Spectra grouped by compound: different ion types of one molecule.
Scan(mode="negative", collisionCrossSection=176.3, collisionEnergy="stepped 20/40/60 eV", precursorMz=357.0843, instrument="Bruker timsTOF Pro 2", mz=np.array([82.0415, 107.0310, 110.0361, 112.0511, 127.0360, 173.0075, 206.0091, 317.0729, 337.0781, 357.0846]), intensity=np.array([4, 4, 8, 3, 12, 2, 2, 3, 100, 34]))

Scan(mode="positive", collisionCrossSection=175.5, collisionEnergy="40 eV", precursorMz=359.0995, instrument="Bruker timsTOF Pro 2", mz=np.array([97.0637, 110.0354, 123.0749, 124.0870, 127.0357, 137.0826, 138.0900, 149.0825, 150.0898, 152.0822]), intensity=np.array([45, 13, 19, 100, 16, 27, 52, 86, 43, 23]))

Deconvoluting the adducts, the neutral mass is 358.0916 from 357.0843 as [M-H]-, 358.0922 from 359.0995 as [M+H]+.
FORMULA: C14H16F2N4O3S
FRAGMENTS: from the [M+H]+ precursor, 152.0822 C7H10N3O+; 149.0825 C7H9N4+; 137.0826 C6H9N4+; 127.0357 C7H5F2+; 124.0870 C6H10N3+
SMILES: Cc1ccc(S(=O)(=O)NC2CCOC2c2nc(C)n[nH]2)c(F)c1F
